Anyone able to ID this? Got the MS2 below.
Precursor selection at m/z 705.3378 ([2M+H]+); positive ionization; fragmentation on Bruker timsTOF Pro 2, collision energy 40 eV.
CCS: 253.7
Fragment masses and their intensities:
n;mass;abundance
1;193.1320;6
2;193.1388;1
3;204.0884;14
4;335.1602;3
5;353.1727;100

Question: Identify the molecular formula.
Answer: C18H20N6O2
Question: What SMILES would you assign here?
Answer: COc1ccccc1C1CN(C(=O)Cc2nc3ncccn3n2)CCN1
Question: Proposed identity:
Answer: 1-[3-(2-methoxyphenyl)piperazin-1-yl]-2-{[1,2,4]triazolo[1,5-a]pyrimidin-2-yl}ethan-1-one
